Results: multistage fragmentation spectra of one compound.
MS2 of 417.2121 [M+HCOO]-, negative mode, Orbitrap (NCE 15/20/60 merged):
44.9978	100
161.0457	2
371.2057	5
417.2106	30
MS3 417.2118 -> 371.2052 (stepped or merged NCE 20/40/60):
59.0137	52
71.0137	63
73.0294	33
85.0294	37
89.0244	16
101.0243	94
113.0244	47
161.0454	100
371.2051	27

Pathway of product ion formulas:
C20H33O9- -(CH2O2)-> C19H31O7-
Q: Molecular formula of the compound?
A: C19H32O7
Q: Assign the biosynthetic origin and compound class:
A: Terpenoids / Apocarotenoids / Megastigmanes
Q: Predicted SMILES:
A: CC(=O)C=CC1C(C)CC(OC2OC(CO)C(O)C(O)C2O)CC1(C)C
